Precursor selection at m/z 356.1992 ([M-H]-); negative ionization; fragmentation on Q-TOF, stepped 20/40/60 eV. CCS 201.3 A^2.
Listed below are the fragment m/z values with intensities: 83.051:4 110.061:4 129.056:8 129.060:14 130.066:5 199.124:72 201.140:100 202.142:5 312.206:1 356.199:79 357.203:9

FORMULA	C20H27N3O3
GROUPS	carboxylic acid; amide; secondary amine; tertiary amine; benzene ring; piperidine; pyrrolidine
SMILES	C1CC(C(=O)O)NCC1C(=O)N1CCc2c(CN3CCCC3)cccc21
NAME	5-{4-[(pyrrolidin-1-yl)methyl]-2,3-dihydro-1H-indole-1-carbonyl}piperidine-2-carboxylic acid
